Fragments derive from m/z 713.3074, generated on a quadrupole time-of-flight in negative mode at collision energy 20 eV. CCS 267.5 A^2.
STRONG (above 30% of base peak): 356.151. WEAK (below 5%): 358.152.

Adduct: [2M-H]-
Neutral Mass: 357.1576
Formula: C20H23NO5
Fragments: 356.151 C20H22NO5-
